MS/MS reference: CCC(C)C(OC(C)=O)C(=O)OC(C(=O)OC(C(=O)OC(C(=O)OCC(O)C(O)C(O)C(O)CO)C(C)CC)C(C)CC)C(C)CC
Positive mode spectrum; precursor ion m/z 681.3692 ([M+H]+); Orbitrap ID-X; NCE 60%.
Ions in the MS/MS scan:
+++ (30-100%): 69.0696. ++ (5-30%): 69.0332, 87.0802, 129.0908. + (0-5%): 83.0489, 97.0645, 111.0437.
